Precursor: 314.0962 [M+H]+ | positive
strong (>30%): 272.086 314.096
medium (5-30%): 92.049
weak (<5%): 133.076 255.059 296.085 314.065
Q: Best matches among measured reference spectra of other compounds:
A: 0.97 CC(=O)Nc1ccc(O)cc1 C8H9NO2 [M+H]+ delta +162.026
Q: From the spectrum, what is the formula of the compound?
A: C16H15N3O2S
Q: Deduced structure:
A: COc1cccc2sc(N(Cc3cccnc3)C(C)=O)nc12
Q: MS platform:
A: Orbitrap ID-X
Q: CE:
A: 20% (normalized)
